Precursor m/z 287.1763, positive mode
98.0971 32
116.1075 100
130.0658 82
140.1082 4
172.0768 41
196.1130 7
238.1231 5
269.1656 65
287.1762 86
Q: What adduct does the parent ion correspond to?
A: [M+H]+
Q: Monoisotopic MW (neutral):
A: 286.1681
Q: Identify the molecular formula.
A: C17H22N2O2
Q: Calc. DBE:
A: 8
Q: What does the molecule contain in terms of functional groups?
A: amide; alcohol; benzene ring; indole
Q: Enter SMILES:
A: C1C(O)CC1CN(C)C(=O)CCc1ccc2[nH]ccc2c1
Q: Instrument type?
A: Bruker timsTOF Pro 2
Q: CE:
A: 20 eV
Q: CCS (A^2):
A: 168.2
